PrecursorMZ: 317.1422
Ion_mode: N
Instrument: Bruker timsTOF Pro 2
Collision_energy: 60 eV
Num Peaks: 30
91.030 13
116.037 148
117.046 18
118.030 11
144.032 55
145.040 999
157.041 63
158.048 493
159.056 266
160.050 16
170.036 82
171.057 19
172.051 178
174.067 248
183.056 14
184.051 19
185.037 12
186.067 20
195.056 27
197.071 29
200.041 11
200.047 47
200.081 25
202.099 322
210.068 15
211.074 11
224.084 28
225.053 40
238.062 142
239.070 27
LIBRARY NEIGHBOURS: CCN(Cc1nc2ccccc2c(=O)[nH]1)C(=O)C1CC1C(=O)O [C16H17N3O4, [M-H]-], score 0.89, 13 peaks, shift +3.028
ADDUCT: [M-H]-
NEUTRAL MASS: 318.1492
FORMULA: C16H19FN4O2
SMILES: c1ccc2nc(CN(CC)C(=O)C3(F)CCNC3)[nH]c(=O)c2c1
